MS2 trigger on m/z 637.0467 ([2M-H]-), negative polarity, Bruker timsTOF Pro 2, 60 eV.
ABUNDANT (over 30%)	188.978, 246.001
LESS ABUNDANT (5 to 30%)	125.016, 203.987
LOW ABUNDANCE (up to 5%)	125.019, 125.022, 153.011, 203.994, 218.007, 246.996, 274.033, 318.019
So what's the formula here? C12H14ClNO5S. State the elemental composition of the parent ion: C24H27Cl2N2O10S2-. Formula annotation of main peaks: 246.001 C9H9ClNO3S-; 188.978 C7H6ClO2S-; 125.016 C7H6Cl-. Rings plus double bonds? 6. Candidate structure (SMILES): Cc1c(Cl)cc(S(=O)(=O)N2CCC2CO)cc1C(=O)O.
